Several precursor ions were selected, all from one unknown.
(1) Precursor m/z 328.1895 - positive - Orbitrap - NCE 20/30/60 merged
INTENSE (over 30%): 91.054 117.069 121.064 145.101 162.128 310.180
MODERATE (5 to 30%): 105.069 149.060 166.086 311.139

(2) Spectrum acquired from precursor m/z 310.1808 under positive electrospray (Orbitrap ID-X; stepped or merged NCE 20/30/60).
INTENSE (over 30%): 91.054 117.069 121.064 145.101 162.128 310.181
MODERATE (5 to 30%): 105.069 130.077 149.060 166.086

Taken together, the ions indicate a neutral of 327.1822 from 328.1895 as [M+H]+; 327.1841 from 310.1808 as [M+H-H2O]+.
Molecular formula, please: C20H25NO3
Major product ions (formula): from the [M+H-H2O]+ precursor, 162.128 C11H16N+, 145.101 C11H13+, 121.064 C8H9O+, 117.069 C9H9+, 91.054 C7H7+
What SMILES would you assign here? COc1cccc(CC(=O)NCC(C)(O)CCc2ccccc2)c1
